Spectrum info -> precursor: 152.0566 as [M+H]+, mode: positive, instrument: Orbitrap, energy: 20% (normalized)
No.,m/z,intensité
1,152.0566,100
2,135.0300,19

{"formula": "C5H5N5O", "precursor_ion": "C5H6N5O+", "class": "Organoheterocyclic compounds > Imidazopyrimidines", "smiles": "Nc1[nH]c(=O)nc2nc[nH]c12", "name": "Isoxanthopterin"}
